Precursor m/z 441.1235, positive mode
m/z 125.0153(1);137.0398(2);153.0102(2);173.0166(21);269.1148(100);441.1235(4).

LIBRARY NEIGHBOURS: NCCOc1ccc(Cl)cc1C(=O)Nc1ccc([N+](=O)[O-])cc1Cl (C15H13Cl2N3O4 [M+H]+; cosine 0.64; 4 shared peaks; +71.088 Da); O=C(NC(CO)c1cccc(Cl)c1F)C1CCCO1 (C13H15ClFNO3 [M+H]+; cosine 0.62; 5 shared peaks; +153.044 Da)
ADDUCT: [M+H]+
FORMULA: C21H18ClFN6O2
FRAGMENTS: 269.1148 C13H13N6O+, 173.0166 C8H7ClFO+
CLASS: Pyrimidines and pyrimidine derivatives
SMILES: Cn1nccc1Nc1nccc(-c2ccn(C(CO)c3ccc(Cl)c(F)c3)c(=O)c2)n1
NAME: Ravoxertinib
INSTRUMENT: Orbitrap ID-X
COLLISION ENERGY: 20% (normalized)
